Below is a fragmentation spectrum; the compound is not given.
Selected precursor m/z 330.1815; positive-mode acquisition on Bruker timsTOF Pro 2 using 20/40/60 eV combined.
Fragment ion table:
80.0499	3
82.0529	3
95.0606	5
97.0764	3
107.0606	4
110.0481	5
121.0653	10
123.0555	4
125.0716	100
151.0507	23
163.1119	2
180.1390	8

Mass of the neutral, [M+H]+ basis: 330.1815 - 1.0073 = 329.1742 Da
10 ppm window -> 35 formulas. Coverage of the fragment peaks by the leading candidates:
C18H23N3O3 +0.9 ppm, 100%
C15H24FN3O4 -2.6 ppm, 100%
C13H24ClN7O +3.5 ppm, 100%
C12H24N7O2P +4.0 ppm, 100%
Rather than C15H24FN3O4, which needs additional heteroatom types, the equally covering C18H23N3O3 is selected (+0.9 ppm, RDBE 9).
Identify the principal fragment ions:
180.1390 C11H18NO+, loss of C7H6N2O2
151.0507 C7H7N2O2+, loss of C11H17NO
125.0716 C6H9N2O+, loss of C12H15NO2
123.0555 C6H7N2O+, loss of C12H17NO2
121.0653 C8H9O+, loss of C10H15N3O2; methoxybenzyl
110.0481 C5H6N2O+, loss of C13H18NO2
95.0606 C5H7N2+, loss of C13H17NO3
Cleaved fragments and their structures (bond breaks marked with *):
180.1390 *NCC(C)Cc1ccc(OC)cc1
151.0507 *C(=O)Nc1cccn(C)c1=O
125.0716 *Nc1cccn(C)c1=O
123.0555 *Nc1cccn(C)c1=O
So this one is 3-{2-[(4-methoxyphenyl)methyl]propyl}-1-(1-methyl-2-oxo-1,2-dihydropyridin-3-yl)urea, C18H23N3O3, with SMILES c1ccc(NC(=O)NCC(C)Cc2ccc(OC)cc2)c(=O)n1C.
